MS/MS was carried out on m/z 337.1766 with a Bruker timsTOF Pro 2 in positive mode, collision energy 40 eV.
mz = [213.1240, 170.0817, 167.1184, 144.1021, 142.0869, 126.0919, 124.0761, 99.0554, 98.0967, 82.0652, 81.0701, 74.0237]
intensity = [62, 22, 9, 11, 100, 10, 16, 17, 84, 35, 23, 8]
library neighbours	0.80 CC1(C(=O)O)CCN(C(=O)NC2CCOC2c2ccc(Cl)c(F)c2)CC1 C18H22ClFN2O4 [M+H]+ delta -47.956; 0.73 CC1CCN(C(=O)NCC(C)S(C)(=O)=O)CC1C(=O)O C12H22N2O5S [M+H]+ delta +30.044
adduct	[M+H]+
formula	C17H24N2O5
precursor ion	C17H25N2O5+
rdbe	7
smiles	COc1ccc(OCCNC(=O)N2CCC(C)(C(=O)O)CC2)cc1
